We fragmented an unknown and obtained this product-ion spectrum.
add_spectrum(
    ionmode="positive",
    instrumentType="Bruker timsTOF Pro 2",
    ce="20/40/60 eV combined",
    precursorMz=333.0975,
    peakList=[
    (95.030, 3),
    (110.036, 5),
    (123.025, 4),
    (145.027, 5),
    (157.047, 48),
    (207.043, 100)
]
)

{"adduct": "[M+H]+", "neutral_mass": "332.0896", "precursor_ion": "C13H13F4N4O2+", "fragments": "207.043 C9H7F4O+", "formula": "C13H12F4N4O2", "rdbe": "8", "groups": "methoxy; urea; benzene ring; pyrazole; trifluoromethyl; aryl fluoride", "smiles": "COc1ccc(C(NC(=O)Nc2cc[nH]n2)C(F)(F)F)cc1F"}
